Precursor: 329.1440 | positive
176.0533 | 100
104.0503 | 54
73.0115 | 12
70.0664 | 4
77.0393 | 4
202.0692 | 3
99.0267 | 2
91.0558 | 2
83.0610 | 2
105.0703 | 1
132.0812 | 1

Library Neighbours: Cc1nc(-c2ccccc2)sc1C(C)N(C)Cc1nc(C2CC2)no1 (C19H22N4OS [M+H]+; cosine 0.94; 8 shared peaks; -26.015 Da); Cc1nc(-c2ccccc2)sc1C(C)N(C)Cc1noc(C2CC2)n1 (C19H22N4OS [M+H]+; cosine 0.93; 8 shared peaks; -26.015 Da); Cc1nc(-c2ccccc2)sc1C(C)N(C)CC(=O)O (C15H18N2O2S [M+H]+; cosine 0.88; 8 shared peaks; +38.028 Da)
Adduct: [M+H]+
Formula: C17H20N4OS
Fragments: 176.0533 C10H10NS+; 77.0393 C6H5+; 70.0664 C4H8N+
Smiles: s1c(-c2ccccc2)nc(C)c1C(C)N(C)Cc1nc(C)no1
Instrument: Bruker timsTOF Pro 2
Collision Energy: 60 eV
Ccs: 175.3
